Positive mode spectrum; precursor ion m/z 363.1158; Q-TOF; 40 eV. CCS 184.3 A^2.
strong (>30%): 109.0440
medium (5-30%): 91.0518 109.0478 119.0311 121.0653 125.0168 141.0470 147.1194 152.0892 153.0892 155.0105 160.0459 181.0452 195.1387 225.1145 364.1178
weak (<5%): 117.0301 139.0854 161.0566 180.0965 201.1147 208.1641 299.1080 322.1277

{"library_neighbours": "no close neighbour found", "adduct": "[M+Na]+", "candidate_formulas": "C10H20F4N2O6 (+2.4 ppm), C16H21FN2O3S (+2.6 ppm), C15H20F4O4 (-9.4 ppm); 68 CHNOPSFCl formulas within 10 ppm", "formula": "C16H21FN2O3S", "fragments": "109.0440 C7H6F+", "smiles": "CCCCN(Cc1ccccc1F)S(=O)(=O)Cc1cc(C)on1"}
